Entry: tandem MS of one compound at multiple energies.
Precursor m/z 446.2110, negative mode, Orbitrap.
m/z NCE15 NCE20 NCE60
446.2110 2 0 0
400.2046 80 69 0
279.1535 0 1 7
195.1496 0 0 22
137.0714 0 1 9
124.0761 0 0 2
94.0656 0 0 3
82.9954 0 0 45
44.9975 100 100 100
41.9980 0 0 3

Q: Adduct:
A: [M+HCOO]-
Q: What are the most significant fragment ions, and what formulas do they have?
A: 400.2046 C22H30N3O2S-; 195.1496 C11H19N2O-; 82.9954 C4H3S-
Q: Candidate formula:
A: C22H31N3O2S
Q: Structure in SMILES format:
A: Cc1cc(C)c(C(=O)N2CCC(CC(=O)NC(c3cccs3)C(C)C)CC2)[nH]1
Q: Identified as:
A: 2-[1-(3,5-DIMETHYL-1H-PYRROLE-2-CARBONYL)PIPERIDIN-4-YL]-N-[2-METHYL-1-(THIOPHEN-2-YL)PROPYL]ACETAMIDE
